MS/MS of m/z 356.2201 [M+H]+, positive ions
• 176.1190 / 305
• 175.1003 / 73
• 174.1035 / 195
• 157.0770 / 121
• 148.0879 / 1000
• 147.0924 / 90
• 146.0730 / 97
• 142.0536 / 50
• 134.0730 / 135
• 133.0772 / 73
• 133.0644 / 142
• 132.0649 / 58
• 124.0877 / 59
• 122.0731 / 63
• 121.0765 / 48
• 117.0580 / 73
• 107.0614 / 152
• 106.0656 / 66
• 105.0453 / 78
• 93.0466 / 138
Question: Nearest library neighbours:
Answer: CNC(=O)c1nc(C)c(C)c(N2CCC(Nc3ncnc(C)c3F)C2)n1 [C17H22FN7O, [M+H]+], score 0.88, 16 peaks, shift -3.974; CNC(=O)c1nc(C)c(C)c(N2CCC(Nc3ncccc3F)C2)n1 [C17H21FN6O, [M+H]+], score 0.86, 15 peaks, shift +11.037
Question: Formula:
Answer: C18H25N7O
Question: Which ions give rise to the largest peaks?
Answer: 176.1190 C10H14N3+, 174.1035 C10H12N3+, 148.0879 C8H10N3+
Question: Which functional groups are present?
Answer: amide; pyrrolidine; pyrimidine
Question: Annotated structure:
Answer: CCc1nccc(NC2CCN(c3nc(C(=O)NC)nc(C)c3C)C2)n1
Question: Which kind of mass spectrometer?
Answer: Bruker timsTOF Pro 2
Question: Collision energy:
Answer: 60 eV
Question: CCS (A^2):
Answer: 190.2
